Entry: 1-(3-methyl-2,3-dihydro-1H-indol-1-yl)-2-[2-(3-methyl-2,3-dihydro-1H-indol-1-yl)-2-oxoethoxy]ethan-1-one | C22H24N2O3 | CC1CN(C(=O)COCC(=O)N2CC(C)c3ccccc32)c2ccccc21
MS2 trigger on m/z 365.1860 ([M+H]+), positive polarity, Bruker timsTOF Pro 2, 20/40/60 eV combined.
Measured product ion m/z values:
91.0545 <5> (C7H7+) | 117.0576 <8> (C8H7N+) | 118.0655 <12> (C8H8N+) | 130.0657 <5> (C9H8N+) | 131.0732 <9> (C9H9N+) | 144.0812 <2> (C10H10N+) | 146.0969 <100> (C10H12N+) | 174.0915 <3> (C11H12NO+) | 204.1025 <71> (C12H14NO2+) | 232.0972 <43> (C13H14NO3+) | 365.1863 <7> (C22H25N2O3+)
